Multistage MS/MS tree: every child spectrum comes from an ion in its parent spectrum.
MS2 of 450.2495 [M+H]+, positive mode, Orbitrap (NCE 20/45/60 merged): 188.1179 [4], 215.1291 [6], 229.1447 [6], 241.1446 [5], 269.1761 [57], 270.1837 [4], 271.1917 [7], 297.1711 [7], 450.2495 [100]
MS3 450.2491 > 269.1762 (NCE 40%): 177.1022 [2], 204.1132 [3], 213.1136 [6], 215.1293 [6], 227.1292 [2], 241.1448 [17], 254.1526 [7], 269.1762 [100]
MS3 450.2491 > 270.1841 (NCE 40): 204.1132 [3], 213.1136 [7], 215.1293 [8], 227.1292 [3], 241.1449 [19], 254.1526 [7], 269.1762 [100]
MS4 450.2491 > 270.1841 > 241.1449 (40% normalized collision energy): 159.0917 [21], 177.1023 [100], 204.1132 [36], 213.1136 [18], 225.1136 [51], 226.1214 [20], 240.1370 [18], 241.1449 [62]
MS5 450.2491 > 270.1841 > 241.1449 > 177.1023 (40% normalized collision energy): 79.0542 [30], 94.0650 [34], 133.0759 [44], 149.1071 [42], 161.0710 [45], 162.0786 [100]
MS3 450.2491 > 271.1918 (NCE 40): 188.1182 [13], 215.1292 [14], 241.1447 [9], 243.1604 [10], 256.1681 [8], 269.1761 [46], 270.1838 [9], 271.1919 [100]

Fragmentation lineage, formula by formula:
C25H32N5O3+ -(C9H11NO3)-> C16H21N4+
C25H32N5O3+ -(C9H9NO3)-> C16H23N4+
Neutral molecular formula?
C25H31N5O3
Write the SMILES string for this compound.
O(C)c1cc(OC)ccc1NC(=O)C1CCCN(c2cnc3nc(CC)c(CC)nc3c2)C1
Common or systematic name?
1-{2,3-DIETHYLPYRIDO[2,3-B]PYRAZIN-7-YL}-N-(2,4-DIMETHOXYPHENYL)PIPERIDINE-3-CARBOXAMIDE
